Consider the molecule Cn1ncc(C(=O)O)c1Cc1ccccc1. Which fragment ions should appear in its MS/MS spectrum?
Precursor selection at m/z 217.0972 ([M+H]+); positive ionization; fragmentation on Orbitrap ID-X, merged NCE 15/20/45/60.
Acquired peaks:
65.0384 <34> 91.0539 <411>(C7H7+)
95.0600 <29>(C5H7N2+) 173.1071 <28>(C11H13N2+)
217.0971 <999>(C12H13N2O2+)
